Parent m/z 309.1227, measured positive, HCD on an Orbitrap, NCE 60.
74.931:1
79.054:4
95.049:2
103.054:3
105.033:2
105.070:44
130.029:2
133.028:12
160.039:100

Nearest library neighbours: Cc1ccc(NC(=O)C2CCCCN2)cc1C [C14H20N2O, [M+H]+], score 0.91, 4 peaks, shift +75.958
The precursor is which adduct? [M+H]+
Proposed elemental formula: C18H16N2O3
IHD? 12
Top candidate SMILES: O=C(CN1C(=O)c2ccccc2C1=O)NCCc1ccccc1
